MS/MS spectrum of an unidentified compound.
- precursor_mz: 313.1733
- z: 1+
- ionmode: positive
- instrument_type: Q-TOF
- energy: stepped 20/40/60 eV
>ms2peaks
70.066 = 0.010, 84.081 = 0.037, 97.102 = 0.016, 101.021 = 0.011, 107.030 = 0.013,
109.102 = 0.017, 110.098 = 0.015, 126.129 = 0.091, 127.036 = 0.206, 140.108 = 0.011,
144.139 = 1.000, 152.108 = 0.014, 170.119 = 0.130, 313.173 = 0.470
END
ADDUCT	[M+H]+
FORMULA	C16H22F2N2O2
SMILES	C1CN(C(=O)NCc2cc(F)ccc2F)CCC1C(C)CO
